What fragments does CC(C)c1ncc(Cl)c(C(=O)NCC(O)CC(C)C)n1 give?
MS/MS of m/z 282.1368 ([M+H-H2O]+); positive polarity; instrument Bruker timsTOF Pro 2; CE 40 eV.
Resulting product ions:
85.979 15 / 112.990 100 / 155.038 74 / 200.057 4
